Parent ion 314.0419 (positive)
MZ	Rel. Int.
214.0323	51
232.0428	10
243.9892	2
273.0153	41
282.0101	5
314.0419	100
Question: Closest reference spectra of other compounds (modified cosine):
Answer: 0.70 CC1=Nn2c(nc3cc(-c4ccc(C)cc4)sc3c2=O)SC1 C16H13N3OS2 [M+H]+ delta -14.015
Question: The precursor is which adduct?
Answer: [M+H]+
Question: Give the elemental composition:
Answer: C15H11N3OS2
Question: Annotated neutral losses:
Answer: C2H3N (acetonitrile) to 273.0153
Question: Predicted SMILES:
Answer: CC1=Nn2c(nc3scc(-c4ccccc4)c3c2=O)SC1
Question: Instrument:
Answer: Orbitrap ID-X
Question: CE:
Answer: NCE 20
